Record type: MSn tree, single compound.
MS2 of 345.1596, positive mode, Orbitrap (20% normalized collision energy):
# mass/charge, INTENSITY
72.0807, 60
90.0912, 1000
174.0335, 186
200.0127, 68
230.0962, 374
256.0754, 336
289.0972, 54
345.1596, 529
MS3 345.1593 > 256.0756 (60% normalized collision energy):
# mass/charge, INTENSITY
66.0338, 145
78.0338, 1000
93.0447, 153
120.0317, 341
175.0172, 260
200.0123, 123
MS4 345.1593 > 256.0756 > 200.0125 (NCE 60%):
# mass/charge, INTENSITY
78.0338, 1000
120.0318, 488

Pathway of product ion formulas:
C14H25N4O4S+ -(C4H11NO)-> C10H14N3O3S+ -(C4H8)-> C6H6N3O3S+
Ion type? [M+H]+
What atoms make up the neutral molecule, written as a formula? C14H24N4O4S
Which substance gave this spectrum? 1-[5-(tert-butylsulfamoyl)pyridin-2-yl]-3-[(2R)-1-hydroxybutan-2-yl]urea
Elucidated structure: CCC(CO)NC(=O)Nc1ccc(S(=O)(=O)NC(C)(C)C)cn1
